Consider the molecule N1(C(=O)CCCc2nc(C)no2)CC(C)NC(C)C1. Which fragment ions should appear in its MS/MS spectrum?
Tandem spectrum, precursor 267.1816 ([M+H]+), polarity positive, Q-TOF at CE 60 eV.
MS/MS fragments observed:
mz=83.024 int=1000 C3H3N2O+ / mz=98.097 int=972 C6H12N+ / mz=115.123 int=497 C6H15N2+ / mz=82.053 int=437 C4H6N2+ / mz=113.107 int=244 C6H13N2+
mz=125.071 int=213 C6H9N2O+ / mz=83.061 int=191 C4H7N2+ / mz=112.077 int=139 C6H10NO+
CCS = 162.5
